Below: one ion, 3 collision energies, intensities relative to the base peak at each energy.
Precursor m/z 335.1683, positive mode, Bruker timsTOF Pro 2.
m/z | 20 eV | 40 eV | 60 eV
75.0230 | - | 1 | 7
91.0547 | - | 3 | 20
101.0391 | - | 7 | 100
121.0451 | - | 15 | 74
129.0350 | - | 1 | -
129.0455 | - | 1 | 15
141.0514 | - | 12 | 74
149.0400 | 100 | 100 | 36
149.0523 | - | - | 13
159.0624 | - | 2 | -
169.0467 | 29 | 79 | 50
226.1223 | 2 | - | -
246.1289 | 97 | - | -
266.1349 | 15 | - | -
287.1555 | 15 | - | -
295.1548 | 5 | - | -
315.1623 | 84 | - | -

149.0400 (C9H6FO+) dominates at low energy and 101.0391 (C8H5+) at high energy.
adduct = [M+H]+
formula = C17H20F2N4O
smiles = CC(F)(F)c1ccc(C(=O)N2CCCC(Cn3ccnn3)C2)cc1
